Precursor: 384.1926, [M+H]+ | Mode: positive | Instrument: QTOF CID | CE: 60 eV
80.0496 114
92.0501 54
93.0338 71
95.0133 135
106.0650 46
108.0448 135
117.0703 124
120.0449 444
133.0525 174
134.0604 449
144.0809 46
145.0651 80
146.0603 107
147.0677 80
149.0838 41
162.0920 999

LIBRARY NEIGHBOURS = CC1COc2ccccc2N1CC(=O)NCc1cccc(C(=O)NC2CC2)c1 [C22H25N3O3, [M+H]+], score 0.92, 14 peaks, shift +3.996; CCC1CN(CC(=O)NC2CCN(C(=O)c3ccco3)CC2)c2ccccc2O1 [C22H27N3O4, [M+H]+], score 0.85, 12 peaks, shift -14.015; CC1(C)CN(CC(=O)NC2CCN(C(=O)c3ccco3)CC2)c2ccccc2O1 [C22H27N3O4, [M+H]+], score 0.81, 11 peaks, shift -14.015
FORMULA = C21H25N3O4
NAME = N-[1-(furan-2-carbonyl)piperidin-4-yl]-2-(3-methyl-3,4-dihydro-2H-1,4-benzoxazin-4-yl)acetamide
SMILES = c12ccccc1OCC(C)N2CC(=O)NC1CCN(C(=O)c2ccco2)CC1
